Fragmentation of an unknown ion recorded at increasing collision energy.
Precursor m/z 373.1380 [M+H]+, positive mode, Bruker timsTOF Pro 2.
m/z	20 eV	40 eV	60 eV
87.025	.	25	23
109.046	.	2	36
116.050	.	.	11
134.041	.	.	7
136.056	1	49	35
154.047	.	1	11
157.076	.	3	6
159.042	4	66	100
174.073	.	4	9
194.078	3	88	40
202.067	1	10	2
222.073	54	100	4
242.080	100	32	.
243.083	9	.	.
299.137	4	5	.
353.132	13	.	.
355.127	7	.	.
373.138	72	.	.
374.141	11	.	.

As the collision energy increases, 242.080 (C12H11F3NO+) gives way to 159.042 (C8H6F3+) as the dominant ion.
Question: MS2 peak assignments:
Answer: 353.132 C17H19F2N2O4+; 242.080 C12H11F3NO+; 159.042 C8H6F3+
Question: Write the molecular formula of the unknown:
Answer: C17H19F3N2O4
Question: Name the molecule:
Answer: 2,2-dimethyl-2-[(5-oxo-1-{[2-(trifluoromethyl)phenyl]methyl}pyrrolidin-3-yl)carbamoyl]acetic acid
Question: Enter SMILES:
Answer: CC(C)(C(=O)O)C(=O)NC1CC(=O)N(Cc2ccccc2C(F)(F)F)C1
